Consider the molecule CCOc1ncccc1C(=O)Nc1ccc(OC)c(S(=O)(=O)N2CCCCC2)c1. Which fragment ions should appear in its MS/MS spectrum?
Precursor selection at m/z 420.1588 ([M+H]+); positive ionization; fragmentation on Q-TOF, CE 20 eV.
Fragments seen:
strong (>30%): 392.1278 [C18H22N3O5S+] 420.1596 [C20H26N3O5S+]
medium (5-30%): 122.0242 [C6H4NO2+] 150.0557 [C8H8NO2+] 271.1116 374.1167 [C18H20N3O4S+]
weak (<5%): 84.0811 [C5H10N+] 243.0772 [C13H11N2O3+]
